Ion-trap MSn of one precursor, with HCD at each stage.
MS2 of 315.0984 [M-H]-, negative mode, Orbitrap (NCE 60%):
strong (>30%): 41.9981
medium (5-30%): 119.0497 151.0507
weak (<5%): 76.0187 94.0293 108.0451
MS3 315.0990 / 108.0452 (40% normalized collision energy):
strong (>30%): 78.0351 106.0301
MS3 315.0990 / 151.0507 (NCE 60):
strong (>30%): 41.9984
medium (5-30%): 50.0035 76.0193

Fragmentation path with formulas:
C16H15N2O5-, minus C10H9NO4 gives C6H6NO-
C16H15N2O5-, minus C9H8O3 gives C7H7N2O2-
Molecular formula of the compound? C16H16N2O5
Identify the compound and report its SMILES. COc1ccc(C(=O)NCc2ccc(OC)c(C(=O)O)c2)cn1
